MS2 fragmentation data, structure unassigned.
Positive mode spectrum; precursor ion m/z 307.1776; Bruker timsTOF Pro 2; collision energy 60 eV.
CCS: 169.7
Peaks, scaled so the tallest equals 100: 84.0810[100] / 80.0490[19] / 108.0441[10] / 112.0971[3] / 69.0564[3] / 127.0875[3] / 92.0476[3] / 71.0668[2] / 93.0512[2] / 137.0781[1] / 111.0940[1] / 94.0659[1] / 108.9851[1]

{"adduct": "[M+H]+", "formula": "C15H22N4O3", "smiles": "c1(OCC)ncccc1CNC(=O)NC1CCCCNC1=O", "name": "3-[(2-ethoxypyridin-3-yl)methyl]-1-(2-oxoazepan-3-yl)urea"}
